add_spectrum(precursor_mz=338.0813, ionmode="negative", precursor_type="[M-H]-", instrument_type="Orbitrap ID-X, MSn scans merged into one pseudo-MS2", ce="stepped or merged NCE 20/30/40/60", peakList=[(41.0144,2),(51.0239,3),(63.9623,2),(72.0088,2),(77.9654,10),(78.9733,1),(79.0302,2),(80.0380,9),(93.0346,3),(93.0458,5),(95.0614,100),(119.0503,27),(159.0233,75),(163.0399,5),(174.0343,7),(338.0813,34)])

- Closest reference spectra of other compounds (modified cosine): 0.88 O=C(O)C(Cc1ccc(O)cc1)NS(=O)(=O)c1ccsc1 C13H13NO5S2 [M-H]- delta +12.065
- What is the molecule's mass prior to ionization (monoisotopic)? 339.0889
- Candidate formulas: C8H15F5N5O2P (+0.7 ppm), C14H17N3O5S (-0.9 ppm), C20H15F2NS (-2.2 ppm); 43 CHNOPSFCl formulas within 5 ppm
- What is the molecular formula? C14H17N3O5S
- Connectivity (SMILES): c1(C)c(S(=O)(=O)NC(Cc2ccc(O)cc2)C(=O)O)cnn1C
